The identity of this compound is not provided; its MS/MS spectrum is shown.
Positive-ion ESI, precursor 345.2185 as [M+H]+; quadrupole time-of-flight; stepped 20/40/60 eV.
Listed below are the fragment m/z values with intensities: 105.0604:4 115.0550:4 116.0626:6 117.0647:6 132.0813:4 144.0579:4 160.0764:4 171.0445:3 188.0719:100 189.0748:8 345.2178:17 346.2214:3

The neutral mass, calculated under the [M+H]+ assumption, is 345.2185 - 1.0073 = 344.2112 Da.
How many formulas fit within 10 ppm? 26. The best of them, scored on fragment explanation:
C13H28N8OS +1.6 ppm, 84%
C11H30FN6O3P +3.3 ppm, 75%
C20H28N2O3 +3.6 ppm, 86%
C15H29ClN6O +6.1 ppm, 77%
Candidate C20H28N2O3 preferred (+3.6 ppm, RDBE 8); candidates such as C13H28N8OS achieve the same coverage only with more heteroatom kinds.
Proposed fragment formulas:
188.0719 C11H10NO2+, loss of C9H19NO
144.0579 C10H8O+, loss of C10H21N2O2
132.0813 C9H10N+, loss of C11H19NO3
116.0626 C9H8+, loss of C11H21N2O3
115.0550 C9H7+, loss of C11H22N2O3
Matched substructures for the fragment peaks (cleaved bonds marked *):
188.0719 *C(=O)c1ccc2c(c1)CCCC(=O)N2
All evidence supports C20H28N2O3 with the connectivity c1(C(=O)N2CCOC(C(C)(C)C)CC2)ccc2c(c1)CCCC(=O)N2.
